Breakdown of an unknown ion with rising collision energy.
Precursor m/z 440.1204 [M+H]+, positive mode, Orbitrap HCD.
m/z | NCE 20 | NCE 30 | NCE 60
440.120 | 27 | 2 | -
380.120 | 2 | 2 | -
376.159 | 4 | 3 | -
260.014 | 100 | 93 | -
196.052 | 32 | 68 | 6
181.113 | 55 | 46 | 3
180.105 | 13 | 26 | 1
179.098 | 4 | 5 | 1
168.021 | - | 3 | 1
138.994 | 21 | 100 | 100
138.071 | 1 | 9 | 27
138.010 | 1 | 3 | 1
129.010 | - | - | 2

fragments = 181.113 C10H14FN2+, 138.994 C7H4ClO+, 138.071 C8H9FN+
formula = C20H23ClFN3O3S
smiles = O=C(NCCCS(=O)(=O)N1CCN(c2ccc(F)cc2)CC1)c1ccc(Cl)cc1
